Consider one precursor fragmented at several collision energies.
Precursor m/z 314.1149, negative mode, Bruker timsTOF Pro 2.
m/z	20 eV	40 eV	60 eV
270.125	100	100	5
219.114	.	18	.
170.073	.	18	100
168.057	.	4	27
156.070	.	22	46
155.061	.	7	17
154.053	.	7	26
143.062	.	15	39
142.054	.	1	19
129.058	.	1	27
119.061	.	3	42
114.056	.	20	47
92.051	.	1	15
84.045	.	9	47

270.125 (C15H16N3O2-) dominates at low energy and 170.073 (C10H8N3-) at high energy.
So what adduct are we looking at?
[M-H]-
For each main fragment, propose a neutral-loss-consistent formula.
270.125 C15H16N3O2-; 170.073 C10H8N3-; 168.057 C10H6N3-; 156.070 C10H8N2-; 155.061 C10H7N2-; 154.053 C10H6N2-; 143.062 C9H7N2-; 142.054 C9H6N2-
Formula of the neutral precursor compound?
C16H17N3O4
Candidate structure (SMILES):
O=C(O)c1ccn(-c2cccc(CNC(=O)C3CCCO3)c2)n1
